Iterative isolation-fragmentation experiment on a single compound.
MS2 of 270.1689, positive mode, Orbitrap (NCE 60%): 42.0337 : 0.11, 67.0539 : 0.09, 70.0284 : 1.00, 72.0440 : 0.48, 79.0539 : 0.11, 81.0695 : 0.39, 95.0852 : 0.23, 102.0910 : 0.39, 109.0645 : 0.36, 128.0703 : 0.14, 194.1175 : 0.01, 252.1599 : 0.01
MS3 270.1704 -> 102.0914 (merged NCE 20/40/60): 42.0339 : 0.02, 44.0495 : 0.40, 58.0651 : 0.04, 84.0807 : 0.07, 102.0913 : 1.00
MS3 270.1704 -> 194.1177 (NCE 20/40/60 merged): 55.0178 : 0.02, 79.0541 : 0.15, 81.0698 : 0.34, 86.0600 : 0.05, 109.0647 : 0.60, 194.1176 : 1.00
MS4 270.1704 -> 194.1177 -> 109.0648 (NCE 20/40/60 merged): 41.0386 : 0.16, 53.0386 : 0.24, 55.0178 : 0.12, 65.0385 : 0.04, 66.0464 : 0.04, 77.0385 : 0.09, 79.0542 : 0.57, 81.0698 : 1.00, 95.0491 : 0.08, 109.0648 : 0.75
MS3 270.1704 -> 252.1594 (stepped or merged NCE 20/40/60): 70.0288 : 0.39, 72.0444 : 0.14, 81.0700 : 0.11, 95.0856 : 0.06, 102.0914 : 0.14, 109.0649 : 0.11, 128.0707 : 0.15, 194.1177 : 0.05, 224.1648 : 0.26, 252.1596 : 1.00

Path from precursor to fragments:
C14H24NO4+ -(C9H12O3)-> C5H12NO+
C14H24NO4+ -(C3H8O2)-> C11H16NO2+ -(C4H7NO)-> C7H9O+
C14H24NO4+ -(H2O)-> C14H22NO3+
1. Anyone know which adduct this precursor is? [M+H]+
2. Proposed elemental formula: C14H23NO4
3. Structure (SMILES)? OC(=O)CC1(CC(=O)N2CCOCC2C)CCCC1
